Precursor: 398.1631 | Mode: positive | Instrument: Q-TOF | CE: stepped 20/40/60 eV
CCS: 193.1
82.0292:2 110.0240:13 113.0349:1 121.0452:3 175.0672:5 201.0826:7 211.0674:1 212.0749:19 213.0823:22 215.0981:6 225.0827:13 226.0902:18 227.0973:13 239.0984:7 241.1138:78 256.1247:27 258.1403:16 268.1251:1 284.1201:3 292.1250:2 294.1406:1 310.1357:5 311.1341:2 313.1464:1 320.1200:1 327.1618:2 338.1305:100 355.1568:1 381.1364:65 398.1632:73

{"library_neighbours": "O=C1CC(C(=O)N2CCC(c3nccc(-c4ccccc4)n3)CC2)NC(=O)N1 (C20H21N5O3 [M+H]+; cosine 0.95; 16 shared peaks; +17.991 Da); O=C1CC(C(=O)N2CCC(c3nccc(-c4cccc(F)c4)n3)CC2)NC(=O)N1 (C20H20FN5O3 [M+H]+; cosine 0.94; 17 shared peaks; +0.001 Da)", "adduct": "[M+H]+", "formula": "C20H20FN5O3", "smiles": "C(=O)(C1CC(=O)NC(=O)N1)N1CCC(c2nccc(-c3ccc(F)cc3)n2)CC1"}
